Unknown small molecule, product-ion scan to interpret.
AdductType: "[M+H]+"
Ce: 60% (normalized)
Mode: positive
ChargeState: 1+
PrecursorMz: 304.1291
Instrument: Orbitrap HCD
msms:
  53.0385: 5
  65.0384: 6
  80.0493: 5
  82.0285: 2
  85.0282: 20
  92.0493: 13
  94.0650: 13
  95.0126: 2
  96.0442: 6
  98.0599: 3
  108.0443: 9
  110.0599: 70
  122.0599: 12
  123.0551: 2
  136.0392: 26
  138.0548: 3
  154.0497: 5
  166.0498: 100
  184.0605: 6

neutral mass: 303.1219
formula: C15H17N3O4
rdbe: 9
groups: amide; methoxy; pyridine
smiles: COc1ccc(C(=O)NCc2cccnc2OC)c(OC)n1
name: 2,6-DIMETHOXY-N-[(2-METHOXYPYRIDIN-3-YL)METHYL]PYRIDINE-3-CARBOXAMIDE
